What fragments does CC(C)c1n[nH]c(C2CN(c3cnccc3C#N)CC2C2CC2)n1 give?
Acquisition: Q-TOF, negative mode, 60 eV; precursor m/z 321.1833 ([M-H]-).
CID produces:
80.050	62	C5H6N-
107.049	20	C5H5N3-
108.057	75	C5H6N3-
118.040	100	C6H4N3-
123.081	263	C6H9N3-
124.090	26
132.056	36	C7H6N3-
133.063	38	C7H7N3-
136.089	66	C7H10N3-
149.095	25	C8H11N3-
158.072	49	C9H8N3-
168.056	21	C10H6N3-
173.094	92	C10H11N3-
174.104	999	C10H12N3-
175.113	64	C10H13N3-
188.119	21	C11H14N3-
190.135	46	C11H16N3-
